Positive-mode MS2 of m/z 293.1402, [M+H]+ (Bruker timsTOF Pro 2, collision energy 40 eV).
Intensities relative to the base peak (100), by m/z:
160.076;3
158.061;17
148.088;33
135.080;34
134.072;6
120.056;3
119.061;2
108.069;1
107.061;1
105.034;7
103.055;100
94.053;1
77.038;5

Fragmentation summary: 158.061 C10H8NO+; 148.088 C8H10N3+; 134.072 C7H8N3+
Suggest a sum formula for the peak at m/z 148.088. C8H10N3+
Indicative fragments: 77.038 = phenyl
Assigned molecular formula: C17H16N4O
Resolved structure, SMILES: c1ccc(-c2cnc(CN3CCc4cncnc4C3)o2)cc1
